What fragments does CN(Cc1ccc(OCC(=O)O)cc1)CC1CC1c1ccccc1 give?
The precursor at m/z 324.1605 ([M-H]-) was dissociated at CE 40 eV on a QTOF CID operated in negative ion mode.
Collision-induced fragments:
77.039;22 C6H5-,105.034;95 C7H5O-,106.042;67 C7H6O-,107.049;100 C7H7O-,
117.070;10 C9H9-,266.154;83 C18H20NO-
Collision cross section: 208.3
